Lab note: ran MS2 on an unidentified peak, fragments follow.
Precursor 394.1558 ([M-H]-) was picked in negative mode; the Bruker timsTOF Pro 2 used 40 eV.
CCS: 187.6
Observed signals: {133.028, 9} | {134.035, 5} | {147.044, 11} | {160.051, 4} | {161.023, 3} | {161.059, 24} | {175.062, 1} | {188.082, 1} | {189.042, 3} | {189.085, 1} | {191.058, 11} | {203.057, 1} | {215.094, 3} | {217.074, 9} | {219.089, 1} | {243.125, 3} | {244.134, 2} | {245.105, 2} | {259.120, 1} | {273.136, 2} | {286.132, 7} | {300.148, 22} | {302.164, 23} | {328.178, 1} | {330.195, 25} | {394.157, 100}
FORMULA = C17H25N5O4S
GROUPS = amide; sulfonamide; pyridine; piperidine; imidazole
SMILES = [nH]1c(=O)[nH]c2nc(C(=O)N(C)C(C)C3CCN(S(=O)(=O)CC)CC3)ccc12
NAME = N-{1-[1-(ethanesulfonyl)piperidin-4-yl]ethyl}-N-methyl-2-oxo-1H,2H,3H-imidazo[4,5-b]pyridine-5-carboxamide
